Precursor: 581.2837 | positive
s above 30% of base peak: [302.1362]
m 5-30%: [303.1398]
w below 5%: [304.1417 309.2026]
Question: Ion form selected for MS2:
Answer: [2M+Na]+
Question: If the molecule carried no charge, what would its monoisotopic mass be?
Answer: 279.1471
Question: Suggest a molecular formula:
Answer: C15H21NO4
Question: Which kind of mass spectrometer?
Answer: Bruker timsTOF Pro 2
Question: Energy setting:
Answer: 20 eV
Question: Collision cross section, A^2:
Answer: 249.4
